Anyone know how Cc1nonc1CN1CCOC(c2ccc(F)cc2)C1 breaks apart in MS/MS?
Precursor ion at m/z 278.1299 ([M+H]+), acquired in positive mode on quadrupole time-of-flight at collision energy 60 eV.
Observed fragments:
148.0565[100] [C9H7FN+] 135.0485[63] [C8H6FN+] 150.0721[41] [C9H9FN+] 133.0456[40] [C9H6F+] 109.0456[32] [C7H6F+] 103.0550[22] 123.0613[20] [C8H8F+] 121.0456[19] [C8H6F+]
